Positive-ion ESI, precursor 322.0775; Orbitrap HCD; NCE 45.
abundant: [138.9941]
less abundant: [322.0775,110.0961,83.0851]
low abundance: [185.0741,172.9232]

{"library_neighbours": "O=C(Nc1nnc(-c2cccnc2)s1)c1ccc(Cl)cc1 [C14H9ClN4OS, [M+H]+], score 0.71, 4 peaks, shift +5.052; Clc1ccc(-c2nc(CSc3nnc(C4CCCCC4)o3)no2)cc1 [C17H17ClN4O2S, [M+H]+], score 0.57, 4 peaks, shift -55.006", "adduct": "[M+H]+", "formula": "C15H16ClN3OS", "fragments": "138.9941 C7H4ClO+, 83.0851 C6H11+", "smiles": "O=C(Nc1nnc(C2CCCCC2)s1)c1ccc(Cl)cc1"}
